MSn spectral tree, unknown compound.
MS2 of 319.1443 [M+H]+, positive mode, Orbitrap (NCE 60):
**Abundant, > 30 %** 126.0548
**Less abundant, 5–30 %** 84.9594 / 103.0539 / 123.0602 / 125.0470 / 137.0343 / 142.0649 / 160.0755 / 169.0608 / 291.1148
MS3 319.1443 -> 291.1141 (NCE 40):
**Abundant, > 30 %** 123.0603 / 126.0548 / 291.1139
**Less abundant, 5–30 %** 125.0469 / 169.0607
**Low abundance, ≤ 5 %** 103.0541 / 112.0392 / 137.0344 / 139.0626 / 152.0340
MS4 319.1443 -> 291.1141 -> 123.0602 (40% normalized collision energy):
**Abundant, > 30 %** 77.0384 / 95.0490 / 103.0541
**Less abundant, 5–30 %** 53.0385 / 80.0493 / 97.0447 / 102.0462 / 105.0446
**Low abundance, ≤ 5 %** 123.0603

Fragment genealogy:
C17H20FN2O3+ -(C2H4)-> C15H16FN2O3+ -(C7H8N2O3)-> C8H8F+
{"formula": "C17H19FN2O3", "smiles": "CCOc1cn(C)c(C(=O)NCCc2ccc(F)cc2)cc1=O"}
